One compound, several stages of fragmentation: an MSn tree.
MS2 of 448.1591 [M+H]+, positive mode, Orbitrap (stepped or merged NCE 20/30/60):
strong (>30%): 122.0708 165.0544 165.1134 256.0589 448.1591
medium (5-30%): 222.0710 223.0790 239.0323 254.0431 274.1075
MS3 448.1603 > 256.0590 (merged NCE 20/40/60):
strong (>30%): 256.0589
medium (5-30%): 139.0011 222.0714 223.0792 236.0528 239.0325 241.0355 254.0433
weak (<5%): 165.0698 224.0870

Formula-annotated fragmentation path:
C24H23FN5OS+ -(C9H12N4O)-> C15H11FNS+
Formula: C24H22FN5OS
Smiles: O=C(Cc1c(Sc2cccc(F)c2)[nH]c2ccccc12)N1CCN(c2ncccn2)CC1
Name: 2-{2-[(3-FLUOROPHENYL)SULFANYL]-1H-INDOL-3-YL}-1-[4-(PYRIMIDIN-2-YL)PIPERAZIN-1-YL]ETHAN-1-ONE
